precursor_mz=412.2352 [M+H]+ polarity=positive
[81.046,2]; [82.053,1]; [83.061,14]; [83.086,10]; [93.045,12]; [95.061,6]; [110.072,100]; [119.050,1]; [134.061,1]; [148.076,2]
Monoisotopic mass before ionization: 411.2270. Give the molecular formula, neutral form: C22H29N5O3. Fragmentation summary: 110.072 C5H8N3+, 95.061 C5H7N2+, 93.045 C5H5N2+, 83.086 C6H11+, 83.061 C4H7N2+. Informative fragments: 110.072 = histidine immonium. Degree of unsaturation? 11. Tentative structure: C1(C(=O)NC(Cc2c[nH]cn2)C(=O)NCc2cccc(C(=O)NC)c2)CCCCC1. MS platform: Bruker timsTOF Pro 2. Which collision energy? 60 eV. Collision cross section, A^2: 199.8.
